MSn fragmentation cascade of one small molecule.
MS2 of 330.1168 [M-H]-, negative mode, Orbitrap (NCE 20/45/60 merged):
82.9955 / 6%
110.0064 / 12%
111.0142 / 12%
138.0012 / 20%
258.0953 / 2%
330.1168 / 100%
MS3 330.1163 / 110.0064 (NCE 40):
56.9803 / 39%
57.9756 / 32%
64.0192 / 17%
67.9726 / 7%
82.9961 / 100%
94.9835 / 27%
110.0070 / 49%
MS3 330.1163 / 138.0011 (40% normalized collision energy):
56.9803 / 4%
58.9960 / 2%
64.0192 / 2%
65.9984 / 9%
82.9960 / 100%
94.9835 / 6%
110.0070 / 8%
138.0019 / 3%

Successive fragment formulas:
C18H20NO3S-, minus C13H16O3 gives C5H4NS-
C18H20NO3S-, minus C12H16O2 gives C6H4NOS-
Molecular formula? C18H21NO3S
Q: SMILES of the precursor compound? CCOC(=O)c1sc(NC(=O)Cc2ccc(C)c(C)c2)cc1C
